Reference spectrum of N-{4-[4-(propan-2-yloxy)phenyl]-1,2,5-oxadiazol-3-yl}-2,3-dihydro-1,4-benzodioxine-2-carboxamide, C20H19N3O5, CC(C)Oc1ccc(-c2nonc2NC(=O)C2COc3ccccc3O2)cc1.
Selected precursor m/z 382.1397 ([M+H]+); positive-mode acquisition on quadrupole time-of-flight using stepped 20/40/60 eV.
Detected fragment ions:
'119.037' '65' | '121.029' '100' | '135.044' '32' | '136.041' '12' | '163.076' '57' | '201.066' '13' | '202.074' '23' | '244.121' '25' | '340.093' '19' | '352.142' '33' | '382.139' '13'
